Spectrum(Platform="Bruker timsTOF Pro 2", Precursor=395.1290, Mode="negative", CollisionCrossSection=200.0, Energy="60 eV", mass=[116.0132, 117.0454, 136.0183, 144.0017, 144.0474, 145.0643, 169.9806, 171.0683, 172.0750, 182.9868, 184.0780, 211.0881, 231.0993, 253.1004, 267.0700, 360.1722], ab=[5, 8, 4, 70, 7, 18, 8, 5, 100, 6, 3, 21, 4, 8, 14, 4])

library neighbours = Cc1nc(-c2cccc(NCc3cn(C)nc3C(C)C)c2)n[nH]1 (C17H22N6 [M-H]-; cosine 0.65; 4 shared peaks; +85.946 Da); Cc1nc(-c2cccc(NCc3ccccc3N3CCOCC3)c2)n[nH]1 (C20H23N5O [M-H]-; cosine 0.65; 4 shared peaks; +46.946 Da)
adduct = [M-H]-
neutral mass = 396.1364
candidate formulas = C18H22ClFN4O3 (-0.4 ppm), C19H26ClN2O3P (-1.7 ppm), C17H17ClN10 (+9.2 ppm); 158 CHNOPSFCl formulas within 10 ppm
formula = C18H22ClFN4O3
fragments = 211.0881 C13H11N2O-, 172.0750 C11H10NO-, 144.0017 C6H4ClFN-, 116.0132 C7H2NO-
rdbe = 9
smiles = n1c(C(C)OC)noc1CN1CCC(C(=O)Nc2ccc(F)c(Cl)c2)CC1
